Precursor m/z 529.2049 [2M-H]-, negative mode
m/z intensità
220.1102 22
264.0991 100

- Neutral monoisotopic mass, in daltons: 265.1063
- Formula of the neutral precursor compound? C12H15N3O4
- Assigned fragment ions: 264.0991 C12H14N3O4-; 220.1102 C11H14N3O2-
- RDBE: 7
- Proposed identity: 6-[(1-carbamoyl-2-methylpropyl)carbamoyl]pyridine-2-carboxylic acid
- Proposed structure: CC(C)C(NC(=O)c1cccc(C(=O)O)n1)C(N)=O
- Which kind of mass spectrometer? Bruker timsTOF Pro 2
- Energy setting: 20 eV
- Collision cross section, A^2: 222.1
